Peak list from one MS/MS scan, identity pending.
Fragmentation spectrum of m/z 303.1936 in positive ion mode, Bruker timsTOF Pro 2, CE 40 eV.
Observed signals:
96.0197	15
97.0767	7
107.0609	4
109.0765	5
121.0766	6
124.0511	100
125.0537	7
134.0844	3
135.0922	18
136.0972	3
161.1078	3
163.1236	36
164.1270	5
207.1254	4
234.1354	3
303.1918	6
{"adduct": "[M+H]+", "formula": "C15H22N6O", "groups": "amide, piperidine, imidazole", "smiles": "CCn1ncc(C(=O)N2CCCCC2c2nccn2CC)n1"}
